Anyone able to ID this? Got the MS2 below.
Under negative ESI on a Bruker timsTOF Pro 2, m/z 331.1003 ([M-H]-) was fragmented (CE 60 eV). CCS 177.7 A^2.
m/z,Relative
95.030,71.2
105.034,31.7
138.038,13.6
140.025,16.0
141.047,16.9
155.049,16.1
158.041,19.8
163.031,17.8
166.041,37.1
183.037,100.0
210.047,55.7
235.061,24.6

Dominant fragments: 235.061 C13H7N4O-, 138.038 C7H5FNO-, 105.034 C7H5O-, 95.030 C6H4F-. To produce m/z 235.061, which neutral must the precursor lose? C6H5F. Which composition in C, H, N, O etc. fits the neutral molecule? C19H13FN4O. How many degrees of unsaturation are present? 15. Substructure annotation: amide; benzene ring; imidazole; pyrimidine; aryl fluoride. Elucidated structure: O=C(Nc1c(-c2ccccc2)nc2ncccn12)c1ccc(F)cc1. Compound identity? 4-fluoro-N-{2-phenylimidazo[1,2-a]pyrimidin-3-yl}benzamide.
